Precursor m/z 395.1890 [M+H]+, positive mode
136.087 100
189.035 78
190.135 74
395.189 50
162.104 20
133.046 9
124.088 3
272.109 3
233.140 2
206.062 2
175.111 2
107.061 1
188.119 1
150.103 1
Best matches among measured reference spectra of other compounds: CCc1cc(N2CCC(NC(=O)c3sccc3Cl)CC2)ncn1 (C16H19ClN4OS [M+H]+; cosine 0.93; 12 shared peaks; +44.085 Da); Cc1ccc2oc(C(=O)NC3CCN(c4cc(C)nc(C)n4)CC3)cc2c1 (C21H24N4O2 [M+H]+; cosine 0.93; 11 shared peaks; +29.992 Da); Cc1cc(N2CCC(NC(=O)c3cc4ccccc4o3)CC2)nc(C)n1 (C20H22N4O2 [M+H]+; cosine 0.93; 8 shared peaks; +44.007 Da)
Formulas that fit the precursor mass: C22H23FN4O2 (+3.1 ppm), C17H29F2N2O4P (-4.0 ppm), C12H27FN10S2 (-7.2 ppm); 96 CHNOPSFCl formulas within 10 ppm
Give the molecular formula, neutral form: C22H23FN4O2
Fragment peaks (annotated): 189.035 C11H6FO2+, 136.087 C7H10N3+, 133.046 C9H6F+
What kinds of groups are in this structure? amide; benzene ring; piperidine; furan; pyrimidine; aryl fluoride
Proposed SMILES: CCc1cc(N2CCC(NC(=O)c3ccc(-c4ccccc4F)o3)CC2)ncn1
Which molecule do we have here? N-[1-(6-ethylpyrimidin-4-yl)piperidin-4-yl]-5-(2-fluorophenyl)furan-2-carboxamide
Instrument: Bruker timsTOF Pro 2
Which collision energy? 40 eV
Collision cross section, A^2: 202.5
